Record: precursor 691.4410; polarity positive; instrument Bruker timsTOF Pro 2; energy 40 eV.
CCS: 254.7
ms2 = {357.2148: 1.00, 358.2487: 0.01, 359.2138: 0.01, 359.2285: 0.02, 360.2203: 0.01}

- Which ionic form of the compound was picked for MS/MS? [2M+Na]+
- Mass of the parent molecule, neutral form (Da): 334.2256
- Which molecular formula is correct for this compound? C19H30N2O3
